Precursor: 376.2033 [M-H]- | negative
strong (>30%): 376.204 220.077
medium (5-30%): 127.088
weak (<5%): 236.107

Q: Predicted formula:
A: C23H27N3O2
Q: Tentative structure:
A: COc1ccc(C(CNC(=O)C2CCN(C)C2)c2c[nH]c3ccccc23)cc1
Q: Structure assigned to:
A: N-[2-(1H-indol-3-yl)-2-(4-methoxyphenyl)ethyl]-1-methylpyrrolidine-3-carboxamide
Q: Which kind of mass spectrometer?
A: Bruker timsTOF Pro 2
Q: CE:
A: stepped 20/40/60 eV
Q: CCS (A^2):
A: 196.6
